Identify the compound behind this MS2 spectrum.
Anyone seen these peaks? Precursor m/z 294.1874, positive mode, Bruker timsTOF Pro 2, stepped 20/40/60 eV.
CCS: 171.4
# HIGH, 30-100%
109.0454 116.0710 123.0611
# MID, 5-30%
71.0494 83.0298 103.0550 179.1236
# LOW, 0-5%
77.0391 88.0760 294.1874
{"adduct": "[M+H]+", "formula": "C17H24FNO2", "groups": "amide; benzene ring; aryl fluoride", "smiles": "CC(C)(C)CC(NC(=O)C1CCCO1)c1ccc(F)cc1"}
